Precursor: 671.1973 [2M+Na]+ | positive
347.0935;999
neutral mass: 324.1034
formula: C14H14F2N4O3
instrument: Bruker timsTOF Pro 2
collision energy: 20 eV
ccs: 231.7
